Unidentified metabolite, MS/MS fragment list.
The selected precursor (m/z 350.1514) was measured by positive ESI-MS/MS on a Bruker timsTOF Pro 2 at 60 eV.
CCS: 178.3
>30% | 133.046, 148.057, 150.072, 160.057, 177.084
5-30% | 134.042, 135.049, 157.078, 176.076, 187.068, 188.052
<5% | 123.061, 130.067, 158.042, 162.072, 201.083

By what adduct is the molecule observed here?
[M+H]+
Assigned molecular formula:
C17H20FN3O4
Title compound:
3-[2-acetamido-3-(6-fluoro-1H-indol-3-yl)propanamido]-2-methylpropanoic acid
Propose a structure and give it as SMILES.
CC(=O)NC(Cc1c[nH]c2cc(F)ccc12)C(=O)NCC(C)C(=O)O
